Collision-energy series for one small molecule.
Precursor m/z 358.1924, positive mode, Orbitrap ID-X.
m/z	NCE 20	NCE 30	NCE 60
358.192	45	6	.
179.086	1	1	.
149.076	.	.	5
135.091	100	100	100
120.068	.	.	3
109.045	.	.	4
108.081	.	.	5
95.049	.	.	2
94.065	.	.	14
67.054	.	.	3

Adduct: [M+H]+
Formula: C20H24FN3O2
Smiles: Cn1cc2c(n1)CCCC2NC(=O)C1(c2cccc(F)c2)CCOCC1
